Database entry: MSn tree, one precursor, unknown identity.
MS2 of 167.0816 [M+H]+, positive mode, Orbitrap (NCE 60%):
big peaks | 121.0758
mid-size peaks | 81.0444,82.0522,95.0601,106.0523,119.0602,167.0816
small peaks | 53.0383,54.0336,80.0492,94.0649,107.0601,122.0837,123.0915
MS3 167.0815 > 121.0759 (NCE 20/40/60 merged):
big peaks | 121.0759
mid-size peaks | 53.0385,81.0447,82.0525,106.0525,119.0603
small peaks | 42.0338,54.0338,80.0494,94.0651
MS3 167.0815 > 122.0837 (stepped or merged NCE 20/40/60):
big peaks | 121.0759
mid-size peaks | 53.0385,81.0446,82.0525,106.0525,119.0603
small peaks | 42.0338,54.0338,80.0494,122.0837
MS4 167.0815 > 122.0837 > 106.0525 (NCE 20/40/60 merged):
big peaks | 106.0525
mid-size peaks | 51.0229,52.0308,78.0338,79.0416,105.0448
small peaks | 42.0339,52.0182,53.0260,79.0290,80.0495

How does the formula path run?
C8H11N2O2+ -(CH2O2)-> C7H9N2+
C8H11N2O2+ -(CHO2)-> C7H10N2+ -(CH4)-> C6H6N2+
What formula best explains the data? C8H10N2O2
Proposed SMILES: C1(C(=O)O)CCn2ccnc2C1
